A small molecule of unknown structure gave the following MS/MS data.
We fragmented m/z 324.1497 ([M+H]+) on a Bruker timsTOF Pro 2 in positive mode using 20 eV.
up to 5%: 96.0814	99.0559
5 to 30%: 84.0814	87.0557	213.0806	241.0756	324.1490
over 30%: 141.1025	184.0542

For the [M+H]+ case the neutral comes to 324.1497 - 1.0073 = 323.1424 Da.
Taking C14H21N5O2S from the 37 candidates at 10 ppm (+2.6 ppm error, RDBE 7).
Annotated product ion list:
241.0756 C9H13N4O2S+, loss of C5H9N
213.0806 C8H13N4OS+, loss of C6H9NO
184.0542 C7H10N3OS+, loss of C7H12N2O
141.1025 C7H13N2O+, loss of C7H9N3OS
87.0557 C3H7N2O+, loss of C11H15N3OS
84.0814 C5H10N+, loss of C9H12N4O2S
Product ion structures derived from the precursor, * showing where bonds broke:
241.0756 *C(=O)CN(*)C(=O)Nc1nnc(C(C)(C)C)s1
184.0542 *C(=O)Nc1nnc(C(C)(C)C)s1
141.1025 *N1CC(=O)N(CC2CC2)C1
87.0557 *N1CC(=O)N(*)C1
The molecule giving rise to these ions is CC(C)(C)c1nnc(NC(=O)N2CC(=O)N(CC3CC3)C2)s1 (C14H21N5O2S).
